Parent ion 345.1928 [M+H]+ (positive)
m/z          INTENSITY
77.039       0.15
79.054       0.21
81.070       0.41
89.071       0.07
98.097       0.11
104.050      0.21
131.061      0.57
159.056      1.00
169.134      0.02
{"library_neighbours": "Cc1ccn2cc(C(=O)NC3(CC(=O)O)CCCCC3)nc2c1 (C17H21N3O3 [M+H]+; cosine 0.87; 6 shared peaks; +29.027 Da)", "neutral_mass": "344.1848", "formula": "C18H24N4O3", "fragments": "159.056 C9H7N2O+; 131.061 C8H7N2+; 104.050 C7H6N+; 81.070 C6H9+; 79.054 C6H7+", "smiles": "CCNC(=O)NC1CCC(OC(=O)c2cn3ccc(C)cc3n2)CC1", "name": "4-[(ethylcarbamoyl)amino]cyclohexyl 7-methylimidazo[1,2-a]pyridine-2-carboxylate", "instrument": "Bruker timsTOF Pro 2", "collision_energy": "60 eV", "ccs": "181.8"}
